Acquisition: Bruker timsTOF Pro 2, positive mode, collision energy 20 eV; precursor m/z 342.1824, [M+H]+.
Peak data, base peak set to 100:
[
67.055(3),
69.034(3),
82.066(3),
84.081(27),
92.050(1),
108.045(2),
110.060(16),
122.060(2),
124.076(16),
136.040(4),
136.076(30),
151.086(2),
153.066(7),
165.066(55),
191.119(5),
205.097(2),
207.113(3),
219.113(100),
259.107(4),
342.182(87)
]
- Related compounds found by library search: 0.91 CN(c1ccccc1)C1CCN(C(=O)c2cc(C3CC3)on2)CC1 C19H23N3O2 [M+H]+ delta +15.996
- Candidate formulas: C12H29ClN5O2P (+1.1 ppm), C10H28N7O2PS (-3.4 ppm), C19H23N3O3 (+3.5 ppm); 41 CHNOPSFCl formulas within 10 ppm
- So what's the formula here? C19H23N3O3
- Top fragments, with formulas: 219.113 C12H15N2O2+, 165.066 C8H9N2O2+, 136.076 C8H10NO+
- Compound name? 1-(5-cyclopropyl-1,2-oxazole-3-carbonyl)-N-(3-methoxyphenyl)piperidin-4-amine
- What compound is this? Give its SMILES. COc1cccc(NC2CCN(C(=O)c3cc(C4CC4)on3)CC2)c1
